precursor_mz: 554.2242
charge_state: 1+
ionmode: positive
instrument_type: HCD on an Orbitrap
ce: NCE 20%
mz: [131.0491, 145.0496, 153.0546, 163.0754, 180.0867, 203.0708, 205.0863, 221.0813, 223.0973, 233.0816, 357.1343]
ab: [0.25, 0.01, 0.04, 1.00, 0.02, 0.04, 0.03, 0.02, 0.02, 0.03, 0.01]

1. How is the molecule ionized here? [M+NH4]+
2. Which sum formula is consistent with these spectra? C26H32O12
3. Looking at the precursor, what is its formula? C26H36NO12+
4. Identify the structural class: Lignan glycosides
5. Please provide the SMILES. COc1cc(C2OCC3C(c4ccc(OC5OC(CO)C(O)C(O)C5O)c(OC)c4)OCC23O)ccc1O
6. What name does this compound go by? 8-Hydroxypinoresinol 4'-glucoside
7. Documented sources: Valeriana prionophylla, Eucommia ulmoides
